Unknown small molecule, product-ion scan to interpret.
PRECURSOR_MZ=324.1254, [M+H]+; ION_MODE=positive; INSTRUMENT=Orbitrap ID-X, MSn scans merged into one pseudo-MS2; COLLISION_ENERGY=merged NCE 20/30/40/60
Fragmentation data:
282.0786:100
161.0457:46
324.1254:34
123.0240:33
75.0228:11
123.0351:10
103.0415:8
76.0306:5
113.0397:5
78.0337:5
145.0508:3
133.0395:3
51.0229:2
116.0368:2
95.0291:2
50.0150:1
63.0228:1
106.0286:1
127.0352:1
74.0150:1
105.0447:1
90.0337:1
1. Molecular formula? C17H14FN5O
2. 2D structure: CC(C)n1nnc2ccc(-c3noc(-c4ccc(F)cc4)n3)cc21
3. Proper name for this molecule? 6-[5-(4-FLUOROPHENYL)-1,2,4-OXADIAZOL-3-YL]-1-(PROPAN-2-YL)-1H-1,2,3-BENZOTRIAZOLE
